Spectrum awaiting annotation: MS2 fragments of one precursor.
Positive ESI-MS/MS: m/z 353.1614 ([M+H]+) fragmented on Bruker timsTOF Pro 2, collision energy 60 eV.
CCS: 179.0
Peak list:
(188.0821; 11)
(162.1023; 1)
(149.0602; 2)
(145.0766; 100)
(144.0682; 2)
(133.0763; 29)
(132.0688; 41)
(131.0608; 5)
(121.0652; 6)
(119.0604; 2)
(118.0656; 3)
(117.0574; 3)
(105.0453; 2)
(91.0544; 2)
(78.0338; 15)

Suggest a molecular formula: C19H20N4O3
Q: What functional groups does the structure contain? ester; methoxy; urea; benzene ring; pyridine; imidazole
Write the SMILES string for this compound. COC(=O)c1ccc(CNC(=O)NCCc2cn3ccccc3n2)cc1
